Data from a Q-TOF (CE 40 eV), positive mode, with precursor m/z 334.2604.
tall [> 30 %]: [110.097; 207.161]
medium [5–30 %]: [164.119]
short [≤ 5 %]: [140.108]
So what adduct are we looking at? [M+H]+. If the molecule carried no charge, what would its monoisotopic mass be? 333.2529. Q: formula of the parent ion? C18H32N5O+. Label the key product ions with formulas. 207.161 C11H19N4+, 164.119 C9H14N3+, 110.097 C7H12N+. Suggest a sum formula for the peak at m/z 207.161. C11H19N4+. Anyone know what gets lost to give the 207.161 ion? C7H13NO. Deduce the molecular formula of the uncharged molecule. C18H31N5O. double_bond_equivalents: 6. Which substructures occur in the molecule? amide; tertiary amine; piperidine. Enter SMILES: Cc1nc(C)n(CC2CCCN(CCC(=O)N3CCCCC3)C2)n1.
